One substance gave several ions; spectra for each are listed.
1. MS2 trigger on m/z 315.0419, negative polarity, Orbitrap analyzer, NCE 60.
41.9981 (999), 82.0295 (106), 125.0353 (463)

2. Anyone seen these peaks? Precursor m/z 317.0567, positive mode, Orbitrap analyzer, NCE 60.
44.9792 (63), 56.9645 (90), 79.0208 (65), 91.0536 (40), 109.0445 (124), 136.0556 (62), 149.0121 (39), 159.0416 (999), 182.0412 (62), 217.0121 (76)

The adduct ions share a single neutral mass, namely 316.0492 from 315.0419 as [M-H]-, 316.0494 from 317.0567 as [M+H]+.
formula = C13H11F3N2O2S
fragments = from the [M-H]- precursor, 125.0353 C5H5N2O2-, 41.9981 CNO-
smiles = O=c1cc(CSCc2cccc(C(F)(F)F)c2)[nH]c(=O)[nH]1
